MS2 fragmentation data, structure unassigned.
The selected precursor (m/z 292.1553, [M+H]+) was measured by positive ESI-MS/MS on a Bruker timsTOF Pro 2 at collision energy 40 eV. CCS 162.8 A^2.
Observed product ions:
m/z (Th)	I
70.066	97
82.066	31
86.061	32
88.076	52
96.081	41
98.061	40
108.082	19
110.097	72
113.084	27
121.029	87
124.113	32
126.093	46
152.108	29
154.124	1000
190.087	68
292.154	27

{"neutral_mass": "291.1471", "precursor_ion": "C16H22NO4+", "fragments": "190.087 C11H12NO2+, 154.124 C9H16NO+, 126.093 C7H12NO+, 121.029 C7H5O2+, 110.097 C7H12N+, 96.081 C6H10N+, 88.076 C4H10NO+, 70.066 C4H8N+", "formula": "C16H21NO4", "rdbe": "7", "groups": "carboxylic acid, tertiary amine, benzene ring, morpholine", "smiles": "O=C(O)c1ccccc1OCCN1CCOC2CCCC21"}
